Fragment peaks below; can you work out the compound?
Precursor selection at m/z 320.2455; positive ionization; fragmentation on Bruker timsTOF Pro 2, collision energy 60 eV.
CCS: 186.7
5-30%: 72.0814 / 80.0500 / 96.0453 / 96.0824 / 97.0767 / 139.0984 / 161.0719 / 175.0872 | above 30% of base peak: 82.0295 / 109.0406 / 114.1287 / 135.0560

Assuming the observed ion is [M+H]+, M is 320.2455 - 1.0073 = 319.2382 Da.
Formula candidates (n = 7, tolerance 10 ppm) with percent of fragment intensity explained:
C14H30FN5O2 -0.4 ppm, 19%
C15H34N3O2P -2.0 ppm, 21%
C17H29N5O +3.2 ppm, 100%
C14H33N5OS -7.4 ppm, 19%
The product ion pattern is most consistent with C17H29N5O (mass error +3.2 ppm, RDBE 6).
Product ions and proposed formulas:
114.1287 C7H16N+, loss of C10H14N4O
96.0824 C6H10N+, loss of C11H20N4O
82.0295 C4H4NO+, loss of C13H26N4
80.0500 C5H6N+, loss of C12H24N4O
72.0814 C4H10N+, loss of C13H20N4O
Fragment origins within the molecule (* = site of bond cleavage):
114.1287 *CN(C(C)C)C(C)C
82.0295 *Cc1coc(*)n1
In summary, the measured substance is CC(C)N(Cc1cn(Cc2coc(C(C)(C)C)n2)nn1)C(C)C, of composition C17H29N5O.
